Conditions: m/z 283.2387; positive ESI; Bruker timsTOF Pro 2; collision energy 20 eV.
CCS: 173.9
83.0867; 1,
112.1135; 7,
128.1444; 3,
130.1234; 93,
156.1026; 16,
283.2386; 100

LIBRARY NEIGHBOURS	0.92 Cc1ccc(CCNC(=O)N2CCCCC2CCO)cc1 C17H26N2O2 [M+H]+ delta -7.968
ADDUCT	[M+H]+
FORMULA	C16H30N2O2
SMILES	C(O)C1CCCN(C(=O)NCC2CCCCCC2)CC1
